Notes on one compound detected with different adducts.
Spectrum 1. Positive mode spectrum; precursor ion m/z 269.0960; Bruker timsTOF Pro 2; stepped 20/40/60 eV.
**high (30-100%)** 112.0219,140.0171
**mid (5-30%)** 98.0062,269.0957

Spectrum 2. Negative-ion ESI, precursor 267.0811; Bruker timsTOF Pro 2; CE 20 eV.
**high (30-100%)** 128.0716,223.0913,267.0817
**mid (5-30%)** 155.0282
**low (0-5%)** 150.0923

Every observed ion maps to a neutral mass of 268.0887 from 269.0960 as [M+H]+; 268.0884 from 267.0811 as [M-H]-.
Chemical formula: C12H16N2O3S. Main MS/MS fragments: from the [M-H]- precursor, 223.0913 C11H15N2OS-; 155.0282 C6H7N2OS-; 150.0923 C9H12NO-; 128.0716 C6H10NO2-. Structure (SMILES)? O=C(O)C1CCCN(C(=O)CCc2nccs2)C1.
